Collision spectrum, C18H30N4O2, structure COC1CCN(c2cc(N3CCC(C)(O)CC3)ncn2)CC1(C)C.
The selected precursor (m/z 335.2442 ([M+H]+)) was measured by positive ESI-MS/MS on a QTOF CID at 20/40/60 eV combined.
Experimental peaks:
>30%: 249.172 335.245 | 5-30%: 135.067 221.140 275.187 303.218 317.234 | <5%: 217.146 261.171
Collision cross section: 187.9
